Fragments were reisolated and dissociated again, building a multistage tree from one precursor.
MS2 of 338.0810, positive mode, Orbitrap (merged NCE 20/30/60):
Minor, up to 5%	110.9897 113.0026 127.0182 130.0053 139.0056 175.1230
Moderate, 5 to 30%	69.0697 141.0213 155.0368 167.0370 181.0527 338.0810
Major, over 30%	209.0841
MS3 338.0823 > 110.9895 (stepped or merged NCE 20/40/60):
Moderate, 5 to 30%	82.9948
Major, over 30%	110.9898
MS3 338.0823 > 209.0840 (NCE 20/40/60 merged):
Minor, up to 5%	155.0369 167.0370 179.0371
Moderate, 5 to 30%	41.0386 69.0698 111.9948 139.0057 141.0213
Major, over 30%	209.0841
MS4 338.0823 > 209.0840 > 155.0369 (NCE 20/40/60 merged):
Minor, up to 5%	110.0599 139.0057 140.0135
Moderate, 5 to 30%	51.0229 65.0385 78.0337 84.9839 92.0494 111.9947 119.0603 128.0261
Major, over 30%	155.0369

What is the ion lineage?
C16H18Cl2N3O+ -(C5H4ClNO)-> C11H14ClN2+ -(C4H6)-> C7H8ClN2+
adduct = [M+H]+
formula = C16H17Cl2N3O
smiles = c1nccc(OCC2CCN(c3ccncc3Cl)CC2)c1Cl
